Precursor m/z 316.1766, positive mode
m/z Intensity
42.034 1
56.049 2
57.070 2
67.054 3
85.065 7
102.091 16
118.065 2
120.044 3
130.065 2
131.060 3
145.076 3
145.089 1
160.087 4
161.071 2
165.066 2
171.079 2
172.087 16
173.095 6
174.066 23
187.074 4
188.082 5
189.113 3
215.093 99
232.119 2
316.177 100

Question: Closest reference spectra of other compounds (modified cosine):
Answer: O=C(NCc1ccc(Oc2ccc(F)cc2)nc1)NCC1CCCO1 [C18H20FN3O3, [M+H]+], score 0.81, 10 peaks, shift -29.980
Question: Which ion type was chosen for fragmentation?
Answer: [M+H]+
Question: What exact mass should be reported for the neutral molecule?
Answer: 315.1695
Question: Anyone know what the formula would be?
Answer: C16H21N5O2
Question: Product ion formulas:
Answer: 215.093 C11H11N4O+, 174.066 C9H8N3O+, 172.087 C10H10N3+, 102.091 C5H12NO+, 85.065 C5H9O+
Question: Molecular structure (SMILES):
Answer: Cn1nccc1-c1ccc(CNC(=O)NC2CCOCC2)cn1
Question: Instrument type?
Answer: Orbitrap ID-X
Question: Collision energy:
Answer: NCE 20/30/60 merged
